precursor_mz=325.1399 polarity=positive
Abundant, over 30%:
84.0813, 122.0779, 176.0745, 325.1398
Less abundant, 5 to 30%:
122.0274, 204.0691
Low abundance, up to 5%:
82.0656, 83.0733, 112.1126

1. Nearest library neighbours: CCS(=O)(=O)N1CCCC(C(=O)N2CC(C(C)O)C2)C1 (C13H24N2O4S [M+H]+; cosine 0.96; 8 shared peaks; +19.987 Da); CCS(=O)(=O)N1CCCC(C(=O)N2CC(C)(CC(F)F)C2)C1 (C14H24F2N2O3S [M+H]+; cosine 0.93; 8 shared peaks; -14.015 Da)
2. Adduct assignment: [M+H]+
3. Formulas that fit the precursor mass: C14H26FO3PS (+0.6 ppm), C13H22F2N2O3S (+2.2 ppm), C11H19F3N6S (-5.5 ppm), C12H24N2O6S (-8.9 ppm), C8H20F4N6OS (-9.0 ppm); 49 CHNOPSFCl formulas within 10 ppm
4. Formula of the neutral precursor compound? C13H22F2N2O3S
5. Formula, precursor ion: C13H23F2N2O3S+
6. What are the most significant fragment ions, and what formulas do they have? 176.0745 C7H14NO2S+; 122.0779 C5H10F2N+; 84.0813 C5H10N+
7. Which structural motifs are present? amide; sulfonamide; piperidine
8. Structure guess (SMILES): C1CCC(C(=O)N2CC(CC(F)F)C2)CN1S(=O)(=O)CC
9. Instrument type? Bruker timsTOF Pro 2
10. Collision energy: 20/40/60 eV combined
11. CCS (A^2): 170.6
